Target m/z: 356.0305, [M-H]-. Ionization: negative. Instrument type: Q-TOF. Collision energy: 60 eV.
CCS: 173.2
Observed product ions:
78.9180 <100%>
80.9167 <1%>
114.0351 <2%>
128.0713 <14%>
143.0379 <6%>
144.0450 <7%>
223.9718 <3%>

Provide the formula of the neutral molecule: C15H17BrFNO3
Name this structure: 1-[3-(4-bromo-2-fluorophenyl)propanoyl]-3-methylpyrrolidine-3-carboxylic acid
Identify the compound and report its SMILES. CC1(C(=O)O)CCN(C(=O)CCc2ccc(Br)cc2F)C1
